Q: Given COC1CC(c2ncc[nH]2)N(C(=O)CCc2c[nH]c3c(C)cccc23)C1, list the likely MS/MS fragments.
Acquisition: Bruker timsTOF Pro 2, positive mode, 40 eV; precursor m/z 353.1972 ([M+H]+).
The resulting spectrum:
s [>30%]: [69.046, 119.061, 144.081]
m [5-30%]: [68.051, 100.076, 168.114]
w [<5%]: [74.061, 95.061, 136.088, 186.092]
